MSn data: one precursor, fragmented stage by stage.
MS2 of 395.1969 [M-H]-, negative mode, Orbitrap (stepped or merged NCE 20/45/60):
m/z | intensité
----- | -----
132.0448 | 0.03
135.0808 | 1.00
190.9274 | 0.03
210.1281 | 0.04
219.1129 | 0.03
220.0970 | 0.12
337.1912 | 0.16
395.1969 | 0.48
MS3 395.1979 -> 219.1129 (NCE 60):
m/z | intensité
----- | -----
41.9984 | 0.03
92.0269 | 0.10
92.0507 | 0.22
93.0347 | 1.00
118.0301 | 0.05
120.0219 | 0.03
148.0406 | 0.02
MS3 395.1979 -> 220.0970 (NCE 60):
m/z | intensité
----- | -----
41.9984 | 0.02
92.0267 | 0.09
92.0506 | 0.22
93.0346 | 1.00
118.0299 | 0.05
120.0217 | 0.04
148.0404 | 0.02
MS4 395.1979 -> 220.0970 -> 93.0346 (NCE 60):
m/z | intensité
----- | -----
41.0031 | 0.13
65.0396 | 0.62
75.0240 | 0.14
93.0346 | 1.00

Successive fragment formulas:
C23H27N2O4- -(C11H12O2)-> C12H15N2O2-
Question: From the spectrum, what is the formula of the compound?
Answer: C23H28N2O4
Question: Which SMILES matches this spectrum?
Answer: CC(C)c1ccccc1OCC(=O)Nc1ccc(C(=O)NCC2CCCO2)cc1
